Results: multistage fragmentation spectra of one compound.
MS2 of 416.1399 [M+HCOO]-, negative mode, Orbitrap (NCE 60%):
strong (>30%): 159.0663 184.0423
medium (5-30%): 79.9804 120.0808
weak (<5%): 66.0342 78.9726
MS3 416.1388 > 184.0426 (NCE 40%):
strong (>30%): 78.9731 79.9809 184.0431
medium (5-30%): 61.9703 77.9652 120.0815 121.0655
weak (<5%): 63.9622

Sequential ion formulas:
C19H22N5O4S- -(C13H14NO3)-> C6H8N4OS-
FORMULA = C18H21N5O2S
SMILES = Cc1ccc(C)c(S(=O)(=O)NCCNc2ccc(-n3cccc3)nn2)c1
